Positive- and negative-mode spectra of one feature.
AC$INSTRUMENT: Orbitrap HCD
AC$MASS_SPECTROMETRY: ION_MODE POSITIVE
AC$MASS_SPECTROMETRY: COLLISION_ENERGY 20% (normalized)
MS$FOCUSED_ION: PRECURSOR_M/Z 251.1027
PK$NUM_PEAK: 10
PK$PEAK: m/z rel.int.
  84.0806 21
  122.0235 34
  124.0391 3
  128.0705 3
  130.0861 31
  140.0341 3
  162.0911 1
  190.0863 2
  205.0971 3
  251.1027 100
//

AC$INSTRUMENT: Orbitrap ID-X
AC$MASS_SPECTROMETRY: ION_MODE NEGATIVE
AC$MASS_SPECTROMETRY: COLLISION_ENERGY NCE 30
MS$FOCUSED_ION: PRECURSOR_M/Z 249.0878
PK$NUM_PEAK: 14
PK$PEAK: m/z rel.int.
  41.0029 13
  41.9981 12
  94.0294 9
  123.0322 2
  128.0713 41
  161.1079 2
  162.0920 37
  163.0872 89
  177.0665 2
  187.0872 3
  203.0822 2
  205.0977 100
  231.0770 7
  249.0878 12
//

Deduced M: 250.0954 from 251.1027 as [M+H]+; 250.0951 from 249.0878 as [M-H]-.
{"formula": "C12H14N2O4", "fragments": "from the [M-H]- precursor, 205.0977 C11H13N2O2-; 163.0872 C9H11N2O-; 128.0713 C6H10NO2-; 41.9981 CNO-; 41.0029 C2HO-", "smiles": "O=C(O)C1CCCCN1C(=O)c1ccc(=O)[nH]c1"}
